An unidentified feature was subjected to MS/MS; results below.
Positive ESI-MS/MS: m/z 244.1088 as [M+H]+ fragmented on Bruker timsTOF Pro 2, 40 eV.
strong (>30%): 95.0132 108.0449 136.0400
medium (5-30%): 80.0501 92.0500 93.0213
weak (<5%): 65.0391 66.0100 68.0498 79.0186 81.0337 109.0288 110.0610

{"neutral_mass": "243.1008", "precursor_ion": "C13H14N3O2+", "fragments": "136.0400 C7H6NO2+, 108.0449 C6H6NO+, 92.0500 C6H6N+", "formula": "C13H13N3O2", "rdbe": "9", "groups": "amide; methoxy; pyridine", "smiles": "COc1ccc(C(=O)Nc2ncccc2C)cn1"}
